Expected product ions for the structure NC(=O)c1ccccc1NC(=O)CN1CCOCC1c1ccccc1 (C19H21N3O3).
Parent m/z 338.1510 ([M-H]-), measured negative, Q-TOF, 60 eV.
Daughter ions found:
> 30 %: [117.046]
5–30 %: [159.057,92.050]
≤ 5 %: [158.048]
Ion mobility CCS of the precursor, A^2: 182.8
